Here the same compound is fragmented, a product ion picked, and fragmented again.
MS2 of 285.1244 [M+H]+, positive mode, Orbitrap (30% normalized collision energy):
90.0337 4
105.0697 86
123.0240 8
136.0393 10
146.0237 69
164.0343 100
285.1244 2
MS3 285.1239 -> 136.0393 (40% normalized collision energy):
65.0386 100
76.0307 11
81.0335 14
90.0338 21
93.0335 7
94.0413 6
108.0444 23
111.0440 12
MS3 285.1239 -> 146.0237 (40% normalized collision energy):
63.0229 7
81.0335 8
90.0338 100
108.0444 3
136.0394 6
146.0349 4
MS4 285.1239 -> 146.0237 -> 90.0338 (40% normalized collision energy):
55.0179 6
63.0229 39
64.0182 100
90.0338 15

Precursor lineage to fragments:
C16H17N2O3+ -(C9H11NO)-> C7H6NO2+
C16H17N2O3+ -(C8H13NO)-> C8H4NO2+ -(C2O2)-> C6H4N+
Q: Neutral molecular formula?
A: C16H16N2O3
Q: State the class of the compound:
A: Benzene and substituted derivatives / Benzoic acids and derivatives
Q: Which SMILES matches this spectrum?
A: O=C(NO)c1cccc(C(=O)NCCc2ccccc2)c1
